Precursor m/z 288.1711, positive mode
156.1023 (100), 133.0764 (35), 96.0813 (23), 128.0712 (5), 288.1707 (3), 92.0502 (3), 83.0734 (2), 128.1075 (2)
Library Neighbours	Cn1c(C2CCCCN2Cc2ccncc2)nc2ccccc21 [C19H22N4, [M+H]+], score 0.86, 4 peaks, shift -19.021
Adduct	[M+H]+
Neutral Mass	287.1634
Formula	C16H21N3O2
Fragments	156.1023 C8H14NO2+, 133.0764 C8H9N2+, 128.0712 C6H10NO2+, 96.0813 C6H10N+, 92.0502 C6H6N+
Smiles	COC(=O)CN1CCCCC1c1nc2ccccc2n1C
Instrument	Bruker timsTOF Pro 2
Collision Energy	stepped 20/40/60 eV
Ccs	165.9
